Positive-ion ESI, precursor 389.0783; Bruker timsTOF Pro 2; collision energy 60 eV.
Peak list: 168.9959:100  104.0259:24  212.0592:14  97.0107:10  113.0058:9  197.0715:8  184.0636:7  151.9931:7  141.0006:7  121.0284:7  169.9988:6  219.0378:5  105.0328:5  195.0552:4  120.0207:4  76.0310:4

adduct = [M+H]+
formula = C16H15F3N2O4S
smiles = CCS(=O)(=O)c1ccccc1C(=O)Nc1ccc(OCC(F)(F)F)nc1
